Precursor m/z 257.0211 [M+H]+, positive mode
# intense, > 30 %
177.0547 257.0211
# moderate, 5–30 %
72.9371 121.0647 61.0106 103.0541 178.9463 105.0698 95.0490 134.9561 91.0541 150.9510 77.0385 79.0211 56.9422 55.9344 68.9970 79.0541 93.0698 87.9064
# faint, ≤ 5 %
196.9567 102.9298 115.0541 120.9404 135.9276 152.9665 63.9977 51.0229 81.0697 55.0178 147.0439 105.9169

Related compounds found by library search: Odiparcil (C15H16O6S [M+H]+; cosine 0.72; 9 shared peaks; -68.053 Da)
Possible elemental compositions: C10H9O6P (+0.6 ppm), C8H11F2O3PS (+1.4 ppm), C9H5FN2O6 (+2.6 ppm), C7H7F3N2O3S (+3.4 ppm), C12H4F4O2 (-3.6 ppm); 17 CHNOPSFCl formulas within 5 ppm
Based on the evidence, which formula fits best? C10H9O6P
Looking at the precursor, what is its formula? C10H10O6P+
What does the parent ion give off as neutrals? HO3P (metaphosphoric acid) to 177.0547
Putative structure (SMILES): Cc1cc(=O)oc2cc(OP(=O)(O)O)ccc12
Putative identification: 4-Methylumbelliferyl phosphate
Which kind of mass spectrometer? Orbitrap ID-X, MSn scans merged into one pseudo-MS2
Energy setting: merged NCE 20/40/45/60
